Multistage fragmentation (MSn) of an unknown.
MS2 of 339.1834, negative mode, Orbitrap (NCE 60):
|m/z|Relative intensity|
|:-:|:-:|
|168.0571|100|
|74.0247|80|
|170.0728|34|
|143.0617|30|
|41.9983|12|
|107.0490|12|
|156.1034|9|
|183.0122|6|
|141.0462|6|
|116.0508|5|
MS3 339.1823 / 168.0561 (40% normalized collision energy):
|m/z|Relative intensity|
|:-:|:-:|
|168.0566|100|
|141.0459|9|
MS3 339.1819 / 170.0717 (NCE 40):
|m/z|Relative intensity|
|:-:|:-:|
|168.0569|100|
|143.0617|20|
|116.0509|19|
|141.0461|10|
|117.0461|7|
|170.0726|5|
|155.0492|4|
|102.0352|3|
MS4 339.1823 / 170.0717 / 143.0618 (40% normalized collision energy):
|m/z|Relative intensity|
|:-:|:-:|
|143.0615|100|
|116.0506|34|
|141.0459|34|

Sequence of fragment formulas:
C19H23N4O2-, minus C9H17NO2 gives C10H6N3-
C19H23N4O2-, minus C9H15NO2 gives C10H8N3-, minus CHN gives C9H7N2-
1. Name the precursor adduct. [M-H]-
2. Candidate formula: C19H24N4O2
3. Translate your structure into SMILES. C1Cc2[nH]cnc2C(c2cccnc2)N1C(=O)COC1CCCCC1
